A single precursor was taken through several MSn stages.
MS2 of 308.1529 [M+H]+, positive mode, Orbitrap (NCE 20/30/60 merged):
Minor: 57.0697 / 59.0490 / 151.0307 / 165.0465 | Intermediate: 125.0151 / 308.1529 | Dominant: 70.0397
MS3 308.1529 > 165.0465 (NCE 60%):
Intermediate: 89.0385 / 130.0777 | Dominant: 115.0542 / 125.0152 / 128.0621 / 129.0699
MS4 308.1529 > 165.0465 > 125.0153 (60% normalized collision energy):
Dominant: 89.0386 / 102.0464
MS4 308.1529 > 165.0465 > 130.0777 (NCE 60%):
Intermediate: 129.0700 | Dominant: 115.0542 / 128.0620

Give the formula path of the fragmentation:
C16H23ClN3O+ -(C6H13N3O)-> C10H10Cl+ -(C3H4)-> C7H6Cl+
C16H23ClN3O+ -(C6H13N3O)-> C10H10Cl+ -(Cl)-> C10H10+
From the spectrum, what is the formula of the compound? C16H22ClN3O. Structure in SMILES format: CC(C)(C)C(O)(CCc1ccc(Cl)cc1)Cn1cncn1. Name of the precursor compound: Tebuconazole.
